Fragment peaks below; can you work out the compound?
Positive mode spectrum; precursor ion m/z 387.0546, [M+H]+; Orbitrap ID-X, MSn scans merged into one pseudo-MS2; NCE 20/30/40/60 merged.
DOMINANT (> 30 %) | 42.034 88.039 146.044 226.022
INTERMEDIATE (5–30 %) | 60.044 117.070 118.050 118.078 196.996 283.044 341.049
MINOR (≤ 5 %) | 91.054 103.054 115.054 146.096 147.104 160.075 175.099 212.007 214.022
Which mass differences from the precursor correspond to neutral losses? CH2O2 (formic acid (or H2O + CO)) to 341.049
Chemical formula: C15H19BrN2O5
Is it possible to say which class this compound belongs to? Organic acids and derivatives > Carboxylic acids and derivatives > Amino acids, peptides, and analogues
Compound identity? Mebrofenin
Candidate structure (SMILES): Cc1cc(C)c(NC(=O)CN(CC(=O)O)CC(=O)O)c(C)c1Br
